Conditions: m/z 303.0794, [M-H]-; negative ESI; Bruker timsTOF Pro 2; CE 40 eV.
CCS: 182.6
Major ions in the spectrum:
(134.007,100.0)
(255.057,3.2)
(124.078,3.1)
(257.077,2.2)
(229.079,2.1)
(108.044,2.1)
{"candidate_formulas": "C11H20F3O2PS (-2.3 ppm), C12H20ClF3OS (-2.9 ppm), C12H18Cl2N4O (+3.0 ppm), C15H16N2O3S (-4.9 ppm), C18H12N2O3 (+6.2 ppm); 61 CHNOPSFCl formulas within 10 ppm", "formula": "C15H16N2O3S", "fragments": "255.057 C14H11N2OS-; 134.007 C7H4NS-", "rdbe": "9", "name": "2-[1-(1,3-benzothiazole-6-carbonyl)piperidin-4-yl]acetic acid", "smiles": "O=C(O)CC1CCN(C(=O)c2ccc3ncsc3c2)CC1"}
